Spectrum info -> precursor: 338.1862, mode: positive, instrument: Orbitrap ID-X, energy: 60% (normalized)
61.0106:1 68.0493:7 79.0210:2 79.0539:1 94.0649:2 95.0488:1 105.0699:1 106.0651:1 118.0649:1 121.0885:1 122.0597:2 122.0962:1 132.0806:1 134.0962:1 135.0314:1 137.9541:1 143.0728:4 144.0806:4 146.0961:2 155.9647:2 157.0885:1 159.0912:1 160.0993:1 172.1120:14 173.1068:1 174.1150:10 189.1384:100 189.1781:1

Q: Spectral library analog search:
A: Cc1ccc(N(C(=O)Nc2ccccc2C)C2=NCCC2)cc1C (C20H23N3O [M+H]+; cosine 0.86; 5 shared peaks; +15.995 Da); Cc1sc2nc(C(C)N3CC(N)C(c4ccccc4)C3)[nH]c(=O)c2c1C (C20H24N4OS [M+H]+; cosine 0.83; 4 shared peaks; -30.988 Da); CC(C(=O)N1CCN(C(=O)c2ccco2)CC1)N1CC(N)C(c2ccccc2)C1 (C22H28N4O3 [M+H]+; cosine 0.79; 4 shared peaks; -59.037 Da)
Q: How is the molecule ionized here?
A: [M+H]+
Q: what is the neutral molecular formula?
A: C20H23N3O2
Q: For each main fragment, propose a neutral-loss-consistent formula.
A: 189.1384 C12H17N2+; 174.1150 C11H14N2+; 172.1120 C12H14N+; 144.0806 C10H10N+; 143.0728 C10H9N+; 68.0493 C4H6N+
Q: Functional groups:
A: methoxy, urea, benzene ring
Q: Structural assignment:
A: CCc1ccc(N(C(=O)Nc2ccccc2OC)C2=NCCC2)cc1
